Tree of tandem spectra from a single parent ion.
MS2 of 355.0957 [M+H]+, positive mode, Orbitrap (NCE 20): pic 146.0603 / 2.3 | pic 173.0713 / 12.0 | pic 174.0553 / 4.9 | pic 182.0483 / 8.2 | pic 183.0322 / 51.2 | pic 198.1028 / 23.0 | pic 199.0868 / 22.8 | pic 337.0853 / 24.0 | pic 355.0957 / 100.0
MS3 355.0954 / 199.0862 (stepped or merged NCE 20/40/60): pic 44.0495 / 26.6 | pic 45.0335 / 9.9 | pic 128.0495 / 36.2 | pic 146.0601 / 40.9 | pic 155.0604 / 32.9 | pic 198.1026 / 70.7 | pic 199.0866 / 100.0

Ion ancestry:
C18H16ClN4O2+, minus C6H5ClN2O gives C12H11N2O+
MolecularFormula: C18H15ClN4O2. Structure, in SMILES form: O=C(NCCNC(=O)c1cccnc1Cl)c1ccc2ccccc2n1.
